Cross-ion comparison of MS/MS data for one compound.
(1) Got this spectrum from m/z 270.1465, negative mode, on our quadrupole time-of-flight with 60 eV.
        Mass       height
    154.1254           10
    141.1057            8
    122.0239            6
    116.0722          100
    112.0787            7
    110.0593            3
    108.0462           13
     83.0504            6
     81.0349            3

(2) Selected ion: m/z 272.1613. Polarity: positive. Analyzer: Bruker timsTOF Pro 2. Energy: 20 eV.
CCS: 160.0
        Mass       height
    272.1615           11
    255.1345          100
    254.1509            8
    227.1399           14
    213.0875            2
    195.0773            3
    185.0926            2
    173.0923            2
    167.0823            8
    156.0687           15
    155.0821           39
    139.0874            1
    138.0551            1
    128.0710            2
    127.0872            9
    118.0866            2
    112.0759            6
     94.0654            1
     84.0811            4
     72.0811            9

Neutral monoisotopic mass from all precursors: 271.1538 from 270.1465 as [M-H]-; 271.1540 from 272.1613 as [M+H]+.
Q: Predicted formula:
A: C12H21N3O4
Q: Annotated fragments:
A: from the [M-H]- precursor, 154.1254 C9H16NO-, 141.1057 C7H13N2O-, 116.0722 C5H10NO2-, 112.0787 C6H10NO-, 108.0462 C6H6NO-
Q: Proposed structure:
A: CC(C)N(CC(=O)O)C(=O)C1CCCN(C(N)=O)C1
